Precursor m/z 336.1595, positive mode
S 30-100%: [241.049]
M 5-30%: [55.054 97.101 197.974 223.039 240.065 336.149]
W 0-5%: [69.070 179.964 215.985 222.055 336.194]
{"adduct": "[M+H]+", "candidate_formulas": "C21H21NO3 (+0.2 ppm), C9H21F4N7S (+2.1 ppm), C14H27ClN3O2P (-2.1 ppm), C15H27Cl2N3O (-2.7 ppm), C9H24F2N5O4P (-3.5 ppm); 22 CHNOPSFCl formulas within 5 ppm", "formula": "C21H21NO3", "groups": "amide; benzene ring", "smiles": "CC1CCCCC1NC(=O)c1cc2c(ccc3ccccc32)oc1=O", "instrument": "Orbitrap ID-X", "collision_energy": "NCE 30"}
